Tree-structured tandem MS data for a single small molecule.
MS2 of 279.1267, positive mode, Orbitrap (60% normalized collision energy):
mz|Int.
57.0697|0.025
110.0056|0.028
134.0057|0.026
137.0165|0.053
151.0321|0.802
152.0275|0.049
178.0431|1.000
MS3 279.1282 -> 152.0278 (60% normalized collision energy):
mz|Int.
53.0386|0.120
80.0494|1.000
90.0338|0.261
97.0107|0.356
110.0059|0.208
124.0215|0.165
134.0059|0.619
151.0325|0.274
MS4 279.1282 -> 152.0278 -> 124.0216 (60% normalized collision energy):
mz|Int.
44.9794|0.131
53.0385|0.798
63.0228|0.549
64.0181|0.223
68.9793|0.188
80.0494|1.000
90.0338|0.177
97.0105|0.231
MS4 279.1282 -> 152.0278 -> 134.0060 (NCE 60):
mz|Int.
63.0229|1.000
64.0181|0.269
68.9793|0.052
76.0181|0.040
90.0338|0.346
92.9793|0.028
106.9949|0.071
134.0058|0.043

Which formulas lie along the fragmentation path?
C13H19N4OS+ -(C7H13NO)-> C6H6N3S+ -(N2)-> C6H6NS+
Adduct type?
[M+H]+
Chemical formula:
C13H18N4OS
Deduced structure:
CC(Nc1ncnc2ccsc12)C(=O)NC(C)(C)C
